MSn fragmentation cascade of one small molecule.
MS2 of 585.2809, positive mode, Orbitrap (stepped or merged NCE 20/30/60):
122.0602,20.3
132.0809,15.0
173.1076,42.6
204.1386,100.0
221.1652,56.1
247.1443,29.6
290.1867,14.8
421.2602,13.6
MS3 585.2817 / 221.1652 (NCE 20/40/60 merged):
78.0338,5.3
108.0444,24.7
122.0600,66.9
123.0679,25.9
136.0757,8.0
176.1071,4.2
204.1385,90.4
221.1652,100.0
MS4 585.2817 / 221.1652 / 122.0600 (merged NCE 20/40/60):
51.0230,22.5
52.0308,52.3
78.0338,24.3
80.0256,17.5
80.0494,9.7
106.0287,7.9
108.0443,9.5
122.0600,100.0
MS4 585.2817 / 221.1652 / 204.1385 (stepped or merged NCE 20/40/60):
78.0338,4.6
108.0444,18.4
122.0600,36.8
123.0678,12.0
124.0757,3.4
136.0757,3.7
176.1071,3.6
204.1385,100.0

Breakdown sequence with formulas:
C32H37N6O5+, minus C19H16N4O4 gives C13H21N2O+, minus C6H13N gives C7H8NO+
C32H37N6O5+, minus C19H16N4O4 gives C13H21N2O+, minus H3N gives C13H18NO+
Adduct: [M+H]+. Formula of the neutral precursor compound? C32H36N6O5. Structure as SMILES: c1cc([N+](=O)[O-])ccc1NC(=O)NC(C)(Cc1c[nH]c2ccccc12)C(=O)NCC1(c2ccc(OC)cn2)CCCCC1.
